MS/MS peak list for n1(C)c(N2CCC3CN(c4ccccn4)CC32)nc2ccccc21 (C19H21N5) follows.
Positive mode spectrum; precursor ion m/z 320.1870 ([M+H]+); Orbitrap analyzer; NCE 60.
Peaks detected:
79.0538 | 10% <C6H7+>
95.0599 | 20% <C5H7N2+>
96.0439 | 8%
107.0599 | 20% <C6H7N2+>
119.0600 | 8% <C7H7N2+>
126.0457 | 7%
131.0601 | 6% <C8H7N2+>
132.0679 | 7% <C8H8N2+>
145.0758 | 36% <C9H9N2+>
147.0789 | 8% <C8H9N3+>
147.0915 | 7% <C9H11N2+>
148.0866 | 13% <C8H10N3+>
158.0838 | 10% <C10H10N2+>
160.0868 | 24% <C9H10N3+>
173.1074 | 100% <C11H13N2+>
226.1343 | 22% <C14H16N3+>
